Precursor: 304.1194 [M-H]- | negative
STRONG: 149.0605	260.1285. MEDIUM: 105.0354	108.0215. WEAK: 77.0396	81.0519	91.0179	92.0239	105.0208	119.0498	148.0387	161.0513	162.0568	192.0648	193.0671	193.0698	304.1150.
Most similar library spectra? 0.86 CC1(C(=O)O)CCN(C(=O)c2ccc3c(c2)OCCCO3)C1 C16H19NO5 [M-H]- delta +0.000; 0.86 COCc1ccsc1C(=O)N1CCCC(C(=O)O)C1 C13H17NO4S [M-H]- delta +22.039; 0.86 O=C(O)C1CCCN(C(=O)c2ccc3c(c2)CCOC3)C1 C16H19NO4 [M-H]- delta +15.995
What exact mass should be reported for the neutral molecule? 305.1263
Which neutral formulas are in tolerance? C16H19NO5 (+1.2 ppm), C17H23NS2 (-1.7 ppm), C13H20FNO6 (-2.6 ppm), C15H20N3O2P (-8.6 ppm), C12H15N7O3 (+10.0 ppm); 31 CHNOPSFCl formulas within 10 ppm
Q: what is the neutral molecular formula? C16H19NO5
Candidate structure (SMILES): C1CCN(C(=O)c2ccc3c(c2)OCCCO3)CC1C(=O)O
Instrument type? Bruker timsTOF Pro 2
CE: 40 eV
CCS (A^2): 173.4
